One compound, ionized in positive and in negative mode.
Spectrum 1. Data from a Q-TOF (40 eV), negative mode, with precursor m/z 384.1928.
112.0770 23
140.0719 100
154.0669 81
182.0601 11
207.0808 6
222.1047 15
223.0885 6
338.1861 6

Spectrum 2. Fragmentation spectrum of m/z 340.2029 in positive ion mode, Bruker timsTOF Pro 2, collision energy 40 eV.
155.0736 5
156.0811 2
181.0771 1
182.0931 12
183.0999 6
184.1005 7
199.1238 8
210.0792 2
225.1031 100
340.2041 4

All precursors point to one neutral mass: 339.1946 from 384.1928 as [M+HCOO]-, 339.1956 from 340.2029 as [M+H]+.
What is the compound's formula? C20H25N3O2. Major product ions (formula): from the [M+HCOO]- precursor, 338.1861 C20H24N3O2-, 222.1047 C14H12N3-, 154.0669 C11H8N-, 140.0719 C7H10NO2-, 112.0770 C6H10NO-. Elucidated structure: CC(NC(=O)NC1CCCCC1O)c1ccc(-c2ccncc2)cc1.
